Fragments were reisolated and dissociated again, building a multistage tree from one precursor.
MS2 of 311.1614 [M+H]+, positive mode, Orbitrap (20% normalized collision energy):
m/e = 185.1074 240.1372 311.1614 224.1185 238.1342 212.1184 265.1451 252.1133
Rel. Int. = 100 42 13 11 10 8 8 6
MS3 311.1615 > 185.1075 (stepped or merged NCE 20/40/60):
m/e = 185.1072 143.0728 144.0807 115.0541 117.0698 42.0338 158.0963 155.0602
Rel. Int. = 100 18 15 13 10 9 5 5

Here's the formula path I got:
C16H19N6O+ -(C4H6N4O)-> C12H13N2+
Candidate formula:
C16H18N6O
Write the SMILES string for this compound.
C(=O)(NCCc1ccc(-c2cnn(C)c2)cc1)c1cn(C)nn1
